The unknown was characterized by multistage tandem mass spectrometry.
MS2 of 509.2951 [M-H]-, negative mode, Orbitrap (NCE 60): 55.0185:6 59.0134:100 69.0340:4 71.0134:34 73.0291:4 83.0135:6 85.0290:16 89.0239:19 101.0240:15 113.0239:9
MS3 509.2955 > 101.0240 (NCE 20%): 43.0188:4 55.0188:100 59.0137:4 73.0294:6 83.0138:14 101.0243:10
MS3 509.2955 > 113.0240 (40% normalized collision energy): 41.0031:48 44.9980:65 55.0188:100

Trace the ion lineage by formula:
C24H45O11- -(C20H40O8)-> C4H5O3-
C24H45O11- -(C19H40O8)-> C5H5O3-
1. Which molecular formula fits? C24H46O11
2. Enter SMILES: CCCCCCCCCCCCOC1OC(CO)C(OC2OC(CO)C(O)C(O)C2O)C(O)C1O
